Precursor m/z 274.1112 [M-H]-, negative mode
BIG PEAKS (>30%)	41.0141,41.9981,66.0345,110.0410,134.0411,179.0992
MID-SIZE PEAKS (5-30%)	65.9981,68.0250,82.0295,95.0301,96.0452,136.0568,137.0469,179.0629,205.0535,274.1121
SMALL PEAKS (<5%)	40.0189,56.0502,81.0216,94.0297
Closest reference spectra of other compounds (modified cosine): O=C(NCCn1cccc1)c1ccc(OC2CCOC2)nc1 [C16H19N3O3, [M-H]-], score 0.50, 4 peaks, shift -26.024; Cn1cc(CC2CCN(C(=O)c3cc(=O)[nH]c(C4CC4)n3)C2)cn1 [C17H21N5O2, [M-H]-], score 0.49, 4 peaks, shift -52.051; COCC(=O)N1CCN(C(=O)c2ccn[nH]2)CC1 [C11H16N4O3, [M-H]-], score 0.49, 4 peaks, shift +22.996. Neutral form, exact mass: 275.1182. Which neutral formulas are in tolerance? C13H14FN5O (+0.9 ppm), C9H19F2NO6 (+1.6 ppm), C15H18ClN3 (-1.6 ppm), C12H21NO4S (-2.4 ppm), C10H15F2N5O2 (-3.3 ppm); 6 CHNOPSFCl formulas within 5 ppm. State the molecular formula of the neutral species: C13H14FN5O. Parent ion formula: C13H13FN5O-. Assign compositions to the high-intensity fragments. 179.0992 C10H12FN2-; 137.0469 C5H5N4O-; 136.0568 C8H7FN-; 134.0411 C8H5FN-; 110.0410 C6H5FN-; 68.0250 C2H2N3-; 66.0345 C4H4N-; 41.9981 CNO-. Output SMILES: c1(C(=O)N2CCN(c3ccc(F)cc3)CC2)cn[nH]n1. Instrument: Orbitrap ID-X. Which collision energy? NCE 45.
